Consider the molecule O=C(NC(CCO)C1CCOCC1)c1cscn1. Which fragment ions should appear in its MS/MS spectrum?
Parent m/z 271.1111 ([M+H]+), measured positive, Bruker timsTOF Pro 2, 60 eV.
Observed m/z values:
m/z 相対強度
77.0399 7
79.0550 7
83.9910 27
91.0553 8
111.9860 100
